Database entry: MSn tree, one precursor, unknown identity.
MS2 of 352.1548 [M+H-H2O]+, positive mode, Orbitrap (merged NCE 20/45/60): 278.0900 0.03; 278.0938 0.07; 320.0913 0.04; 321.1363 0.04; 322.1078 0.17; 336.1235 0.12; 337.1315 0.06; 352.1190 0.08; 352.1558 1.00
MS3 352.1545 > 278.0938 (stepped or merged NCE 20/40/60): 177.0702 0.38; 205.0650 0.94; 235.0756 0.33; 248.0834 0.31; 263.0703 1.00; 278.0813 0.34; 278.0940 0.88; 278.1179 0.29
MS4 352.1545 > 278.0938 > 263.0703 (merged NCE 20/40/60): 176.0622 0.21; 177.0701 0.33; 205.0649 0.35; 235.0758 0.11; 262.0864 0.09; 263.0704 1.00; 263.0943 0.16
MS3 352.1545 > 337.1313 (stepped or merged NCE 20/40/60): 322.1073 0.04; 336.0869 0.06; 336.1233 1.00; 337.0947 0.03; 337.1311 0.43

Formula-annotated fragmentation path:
C21H22NO4+ -(C3H8NO)-> C18H14O3+ -(CH3)-> C17H11O3+
C21H22NO4+ -(CH3)-> C20H19NO4+
1. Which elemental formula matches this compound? C21H23NO5
2. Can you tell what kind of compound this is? Organoheterocyclic compounds / Benzazepines
3. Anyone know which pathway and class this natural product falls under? Alkaloids / Tyrosine alkaloids / Isoquinoline alkaloids
4. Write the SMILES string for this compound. c12ccc3c(c1C1N(C)CCc4cc(OC)c(O)cc4C1(OC)C2)OCO3
5. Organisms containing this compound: Fumaria rostellata
